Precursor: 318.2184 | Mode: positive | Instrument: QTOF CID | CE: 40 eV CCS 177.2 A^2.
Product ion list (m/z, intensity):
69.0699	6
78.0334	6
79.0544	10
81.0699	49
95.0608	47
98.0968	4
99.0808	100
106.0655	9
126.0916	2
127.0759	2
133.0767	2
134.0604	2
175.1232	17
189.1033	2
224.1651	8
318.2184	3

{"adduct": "[M+H]+", "formula": "C18H27N3O2", "smiles": "CC1(C(=O)NC2CCC(Nc3ccccn3)CC2)CCOCC1", "name": "4-methyl-N-[(1r,4r)-4-[(pyridin-2-yl)amino]cyclohexyl]oxane-4-carboxamide"}
